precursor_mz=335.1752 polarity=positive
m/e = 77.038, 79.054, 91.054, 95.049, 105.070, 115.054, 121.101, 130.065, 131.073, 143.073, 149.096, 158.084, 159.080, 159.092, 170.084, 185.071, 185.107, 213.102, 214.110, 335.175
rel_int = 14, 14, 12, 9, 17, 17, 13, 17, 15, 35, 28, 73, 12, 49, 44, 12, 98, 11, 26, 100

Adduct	[M+H]+
Candidate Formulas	C21H22N2O2 (-0.6 ppm), C16H22F4N2O (+3.3 ppm), C16H25F3N2S (-3.4 ppm), C9H25F2N6O3P (-4.4 ppm); 20 CHNOPSFCl formulas within 5 ppm
Formula	C21H22N2O2
Smiles	Cc1ccc2cccc(NC(=O)C(C)Oc3ccc(C)c(C)c3)c2n1
Name	2-(3,4-dimethylphenoxy)-N-(2-methyl-8-quinolinyl)propanamide
Instrument	Orbitrap ID-X, MSn scans merged into one pseudo-MS2
Collision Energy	stepped or merged NCE 20/30/40/60
